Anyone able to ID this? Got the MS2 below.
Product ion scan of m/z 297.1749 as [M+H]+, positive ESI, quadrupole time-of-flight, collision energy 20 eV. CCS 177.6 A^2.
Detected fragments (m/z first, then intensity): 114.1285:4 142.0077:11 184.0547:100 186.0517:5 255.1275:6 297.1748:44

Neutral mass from [M+H]+: 297.1749 - 1.0073 = 296.1676 Da.
Candidate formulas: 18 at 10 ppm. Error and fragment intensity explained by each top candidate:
C14H24N4OS +1.8 ppm, 96%
C13H26ClFN2O2 +3.2 ppm, 91%
C12H26FN2O3P +3.8 ppm, 91%
C11H22F2N4O3 +5.5 ppm, 87%
C14H24N4OS is favoured by the fragmentation data (+1.8 ppm; RDBE 5).
Working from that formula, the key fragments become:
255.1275 C11H19N4OS+, loss of propene (C3H6)
184.0547 C7H10N3OS+, loss of C7H15N
142.0077 C4H4N3OS+, loss of C10H21N
114.1285 C7H16N+, loss of C7H9N3OS
Substructure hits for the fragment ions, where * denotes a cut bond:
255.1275 *n1cnnc1SCC(=O)NCC1CCCCC1
184.0547 *C(=O)CSc1nncn1C(C)C
142.0077 *C(=O)CSc1nncn1*
114.1285 *NCC1CCCCC1
Identified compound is N-(cyclohexylmethyl)-2-{[4-(propan-2-yl)-4H-1,2,4-triazol-3-yl]sulfanyl}acetamide; C14H24N4OS; c1nnc(SCC(=O)NCC2CCCCC2)n1C(C)C
